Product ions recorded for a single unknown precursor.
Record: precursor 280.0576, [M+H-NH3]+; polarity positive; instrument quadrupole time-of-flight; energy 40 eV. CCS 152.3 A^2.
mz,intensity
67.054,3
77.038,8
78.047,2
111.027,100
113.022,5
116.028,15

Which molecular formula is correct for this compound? C12H16N4OS2. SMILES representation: Cc1nnc(SCCC(N)=O)n1CCc1cccs1.
